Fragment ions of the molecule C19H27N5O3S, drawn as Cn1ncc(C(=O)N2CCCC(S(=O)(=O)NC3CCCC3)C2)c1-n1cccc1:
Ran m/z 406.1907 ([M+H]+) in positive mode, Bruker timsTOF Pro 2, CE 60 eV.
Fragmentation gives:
# major
174.067
# moderate
92.050; 104.050; 119.061
# minor
80.050; 93.045; 103.042; 105.045; 117.045; 117.057; 118.053; 146.072; 159.043
